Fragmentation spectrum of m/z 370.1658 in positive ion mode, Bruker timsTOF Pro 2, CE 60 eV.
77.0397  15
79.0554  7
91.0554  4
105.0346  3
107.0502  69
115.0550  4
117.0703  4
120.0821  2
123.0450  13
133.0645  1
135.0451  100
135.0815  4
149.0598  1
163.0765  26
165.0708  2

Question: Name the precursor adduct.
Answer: [M+H]+
Question: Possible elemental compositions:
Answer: C21H23NO5 (+2.4 ppm), C16H21F2N5O3 (-7.4 ppm), C17H24F5NS (+9.6 ppm); 66 CHNOPSFCl formulas within 10 ppm
Question: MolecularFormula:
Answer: C21H23NO5
Question: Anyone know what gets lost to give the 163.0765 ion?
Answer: C11H13NO3
Question: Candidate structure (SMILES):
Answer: CN(Cc1ccc(C(=O)O)cc1)C(=O)CCc1ccc2c(c1)OCCCO2
